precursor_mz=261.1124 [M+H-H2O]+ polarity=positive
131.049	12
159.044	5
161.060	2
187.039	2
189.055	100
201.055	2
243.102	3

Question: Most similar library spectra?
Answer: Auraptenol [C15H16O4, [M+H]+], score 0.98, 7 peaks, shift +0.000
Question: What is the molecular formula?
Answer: C15H18O5
Question: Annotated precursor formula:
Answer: C15H17O4+
Question: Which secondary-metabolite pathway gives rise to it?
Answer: Shikimates and Phenylpropanoids; Coumarins; Simple coumarins
Question: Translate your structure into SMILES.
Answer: COc1ccc2ccc(=O)oc2c1CC(O)C(C)(C)O
Question: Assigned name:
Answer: Meranzin
Question: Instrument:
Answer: Orbitrap ID-X
Question: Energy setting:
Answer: 30% (normalized)
